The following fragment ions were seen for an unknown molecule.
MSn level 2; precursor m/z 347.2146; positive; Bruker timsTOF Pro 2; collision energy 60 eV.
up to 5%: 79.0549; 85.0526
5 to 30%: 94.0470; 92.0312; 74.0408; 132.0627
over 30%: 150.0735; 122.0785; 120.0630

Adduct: [M+H]+
Neutral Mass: 346.2068
Precursor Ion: C17H29F2N2O3+
Fragments: 150.0735 C6H10F2NO+; 122.0785 C5H10F2N+; 120.0630 C5H8F2N+
Formula: C17H28F2N2O3
Rdbe: 4
Groups: amide; tertiary amine; morpholine
Smiles: C1(OCC)CC(NC(=O)C2COCCN2CC(F)F)C12CCCC2
